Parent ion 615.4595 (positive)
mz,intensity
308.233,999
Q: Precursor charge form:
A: [2M+H]+
Q: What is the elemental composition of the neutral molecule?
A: C17H29N3O2
Q: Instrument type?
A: Bruker timsTOF Pro 2
Q: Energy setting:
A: 20 eV
Q: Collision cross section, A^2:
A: 257.2
